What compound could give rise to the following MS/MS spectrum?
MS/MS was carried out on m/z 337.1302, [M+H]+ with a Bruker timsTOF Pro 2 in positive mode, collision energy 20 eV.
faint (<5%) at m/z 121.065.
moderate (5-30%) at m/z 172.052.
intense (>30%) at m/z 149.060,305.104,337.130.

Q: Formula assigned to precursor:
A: C18H17N4O3+
Q: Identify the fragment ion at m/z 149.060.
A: C9H9O2+
Q: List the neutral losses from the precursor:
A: CH4O (methanol) to 305.104
Q: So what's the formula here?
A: C18H16N4O3
Q: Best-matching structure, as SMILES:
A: COC(=O)c1ccc(CNC(=O)c2ccc(-n3cncn3)cc2)cc1
